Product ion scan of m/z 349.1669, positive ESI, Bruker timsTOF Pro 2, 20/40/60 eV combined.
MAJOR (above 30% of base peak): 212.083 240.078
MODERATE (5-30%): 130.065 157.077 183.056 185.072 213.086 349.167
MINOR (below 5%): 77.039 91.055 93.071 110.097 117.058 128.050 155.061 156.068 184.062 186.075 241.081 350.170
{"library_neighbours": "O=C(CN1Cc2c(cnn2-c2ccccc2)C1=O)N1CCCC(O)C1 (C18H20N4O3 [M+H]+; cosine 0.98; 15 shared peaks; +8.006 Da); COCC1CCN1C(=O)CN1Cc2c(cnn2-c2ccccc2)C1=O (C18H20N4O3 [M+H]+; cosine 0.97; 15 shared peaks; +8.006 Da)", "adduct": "[M+H]+", "candidate_formulas": "C18H25N2O3P (-1.9 ppm), C20H20N4O2 (+2.9 ppm), C13H25FN6S2 (+8.6 ppm); 60 CHNOPSFCl formulas within 10 ppm", "formula": "C20H20N4O2", "fragments": "240.078 C13H10N3O2+, 212.083 C12H10N3O+, 185.072 C11H9N2O+, 183.056 C11H7N2O+, 130.065 C9H8N+", "smiles": "O=C1c2cnn(-c3ccccc3)c2CN1CC(=O)N1C2C=CCC1CC2"}
